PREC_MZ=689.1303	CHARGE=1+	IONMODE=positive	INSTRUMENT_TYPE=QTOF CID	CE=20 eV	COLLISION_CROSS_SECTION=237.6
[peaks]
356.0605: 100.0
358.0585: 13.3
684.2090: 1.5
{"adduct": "[2M+Na]+", "neutral_mass": "333.0705", "formula": "C13H19NO5S2"}
